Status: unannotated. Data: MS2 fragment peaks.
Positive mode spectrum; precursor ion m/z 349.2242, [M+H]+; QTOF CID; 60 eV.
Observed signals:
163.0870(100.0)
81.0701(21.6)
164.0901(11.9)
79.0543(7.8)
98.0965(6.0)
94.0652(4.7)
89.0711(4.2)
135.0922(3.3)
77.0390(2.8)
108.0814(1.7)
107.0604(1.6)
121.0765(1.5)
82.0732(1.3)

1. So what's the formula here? C18H28N4O3
2. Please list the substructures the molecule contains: ester, urea, imidazole
3. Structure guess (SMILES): CCNC(=O)NC1CCC(OC(=O)c2nc(C)n3c2CCCC3)CC1
